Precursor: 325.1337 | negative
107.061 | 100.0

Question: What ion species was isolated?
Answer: [M-H]-
Question: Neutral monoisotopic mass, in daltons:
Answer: 326.1413
Question: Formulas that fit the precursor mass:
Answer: C14H22N4O3S (-0.9 ppm), C11H24Cl2N6O (+6.5 ppm), C11H21ClF2N6O (-7.3 ppm), C16H26Cl2F2 (+9.2 ppm), C17H18N4O3 (+9.5 ppm); 44 CHNOPSFCl formulas within 10 ppm
Question: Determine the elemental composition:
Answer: C14H22N4O3S
Question: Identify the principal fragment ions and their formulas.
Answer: 107.061 C6H7N2-
Question: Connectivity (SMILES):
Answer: Cc1cnccc1NC(=O)NCC1CCN(S(C)(=O)=O)CC1
Question: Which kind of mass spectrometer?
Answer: Bruker timsTOF Pro 2
Question: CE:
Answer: 40 eV
Question: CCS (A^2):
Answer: 188.2
